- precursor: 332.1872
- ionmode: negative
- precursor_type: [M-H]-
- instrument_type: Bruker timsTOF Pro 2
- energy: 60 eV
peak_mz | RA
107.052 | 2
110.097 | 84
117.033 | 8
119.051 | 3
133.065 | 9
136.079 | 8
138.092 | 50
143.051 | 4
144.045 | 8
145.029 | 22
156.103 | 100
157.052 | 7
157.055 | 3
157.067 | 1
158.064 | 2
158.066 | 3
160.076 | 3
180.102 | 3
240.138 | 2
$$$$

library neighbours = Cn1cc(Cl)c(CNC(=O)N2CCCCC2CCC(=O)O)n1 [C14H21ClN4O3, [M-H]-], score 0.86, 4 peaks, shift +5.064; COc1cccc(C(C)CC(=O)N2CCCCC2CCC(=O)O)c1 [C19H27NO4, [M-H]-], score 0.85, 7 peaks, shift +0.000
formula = C19H27NO4
groups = carboxylic acid; amide; methoxy; benzene ring; piperidine
smiles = COc1ccccc1C(C)CC(=O)N1CCCCC1CCC(=O)O
